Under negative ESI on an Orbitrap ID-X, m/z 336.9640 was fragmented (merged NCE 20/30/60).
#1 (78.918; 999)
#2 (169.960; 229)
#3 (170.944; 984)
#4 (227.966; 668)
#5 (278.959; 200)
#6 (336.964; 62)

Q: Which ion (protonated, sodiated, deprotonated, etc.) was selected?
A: [M-H]-
Q: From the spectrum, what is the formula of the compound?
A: C13H11BrN2O2S
Q: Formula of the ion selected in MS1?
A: C13H10BrN2O2S-
Q: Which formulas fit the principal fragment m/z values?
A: 227.966 C8H7BrNO2-; 170.944 C6H4BrO-; 78.918 Br-
Q: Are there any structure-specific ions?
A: 78.918 = bromide
Q: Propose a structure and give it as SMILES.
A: O=C(COc1cccc(Br)c1)NN=Cc1cccs1
Q: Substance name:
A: 2-(3-bromophenoxy)-N'-(2-thienylmethylene)acetohydrazide
